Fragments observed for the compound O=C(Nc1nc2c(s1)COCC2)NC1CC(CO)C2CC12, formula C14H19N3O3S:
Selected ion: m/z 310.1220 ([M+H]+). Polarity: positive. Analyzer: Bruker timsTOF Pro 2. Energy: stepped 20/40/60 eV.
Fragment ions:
major [> 30 %]: m/z 183.023 [C7H7N2O2S+],128.108 [C7H14NO+],127.033 [C5H7N2S+],153.012 [C6H5N2OS+],157.044 [C6H9N2OS+],93.070 [C7H9+]
moderate [5–30 %]: m/z 77.039 [C6H5+],111.081 [C7H11O+],91.054 [C7H7+],137.060 [C8H9O2+],185.020,67.054 [C5H7+],200.049 [C7H10N3O2S+],100.022 [C4H6NS+],310.123 [C14H20N3O3S+],194.118
Collision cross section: 176.2
